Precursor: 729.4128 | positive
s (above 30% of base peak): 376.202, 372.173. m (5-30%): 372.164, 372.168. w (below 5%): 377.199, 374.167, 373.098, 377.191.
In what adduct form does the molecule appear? [2M+Na]+. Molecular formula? C21H27N3O2. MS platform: Bruker timsTOF Pro 2. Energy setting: 40 eV.
